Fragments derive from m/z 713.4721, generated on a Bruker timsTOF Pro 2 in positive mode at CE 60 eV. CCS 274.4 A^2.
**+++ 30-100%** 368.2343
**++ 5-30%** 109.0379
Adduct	[2M+Na]+
Formula	C20H31N3O2
Smiles	Cc1ccc(NC2CCN(C(N)=O)CC2)cc1OCC1CCCCC1
